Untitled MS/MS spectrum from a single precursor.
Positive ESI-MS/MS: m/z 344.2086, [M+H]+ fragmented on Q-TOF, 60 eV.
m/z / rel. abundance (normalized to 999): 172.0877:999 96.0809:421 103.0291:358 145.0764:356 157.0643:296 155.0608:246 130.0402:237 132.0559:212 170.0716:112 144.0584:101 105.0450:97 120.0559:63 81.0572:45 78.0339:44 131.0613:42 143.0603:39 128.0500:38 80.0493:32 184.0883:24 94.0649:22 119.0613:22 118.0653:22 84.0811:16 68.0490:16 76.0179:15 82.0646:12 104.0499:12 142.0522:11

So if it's [M+H]+, the molecule itself is 344.2086 - 1.0073 = 343.2013 Da.
Only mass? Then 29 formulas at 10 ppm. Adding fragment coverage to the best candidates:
C9H27FN9O2P +1.1 ppm, 53%
C18H25N5O2 +1.5 ppm, 97%
C13H23F2N9 -9.1 ppm, 54%
Record: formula C18H25N5O2; mass accuracy +1.5 ppm; RDBE 9; chosen by fragment support.
Formulas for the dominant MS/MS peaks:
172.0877 C10H10N3+, loss of C8H16N2O2
155.0608 C10H7N2+, loss of C8H19N3O2
145.0764 C9H9N2+, loss of C9H17N3O2
103.0291 C6H3N2+, loss of C12H23N3O2
96.0809 C6H10N+, loss of C12H16N4O2
Assigned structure N#Cc1cccnc1NCC1CCN(CCC(=O)N2CCOCC2)C1; molecular formula C18H25N5O2.
